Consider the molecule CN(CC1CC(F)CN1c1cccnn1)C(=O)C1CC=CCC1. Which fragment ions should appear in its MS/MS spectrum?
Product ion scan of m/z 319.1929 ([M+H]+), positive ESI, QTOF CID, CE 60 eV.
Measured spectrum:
{"ms2": [[77.0386, 0.07], [79.0542, 0.25], [80.0507, 0.13], [81.0573, 0.08], [81.0699, 0.35], [96.0808, 0.13], [120.0571, 0.08], [132.0560, 0.10], [160.0877, 1.00], [180.0939, 0.74]]}
